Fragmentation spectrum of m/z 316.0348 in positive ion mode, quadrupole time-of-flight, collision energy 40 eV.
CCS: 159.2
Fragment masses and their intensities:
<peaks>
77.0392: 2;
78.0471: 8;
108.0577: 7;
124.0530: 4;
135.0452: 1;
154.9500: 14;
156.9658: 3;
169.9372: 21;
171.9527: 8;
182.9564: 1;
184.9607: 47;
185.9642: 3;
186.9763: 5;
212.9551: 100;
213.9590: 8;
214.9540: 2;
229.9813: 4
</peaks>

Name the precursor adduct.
[M+H]+
Write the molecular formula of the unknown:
C13H15BrFNO2
Annotation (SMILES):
COc1ccc(Br)c(C(=O)NC2CCCC2F)c1
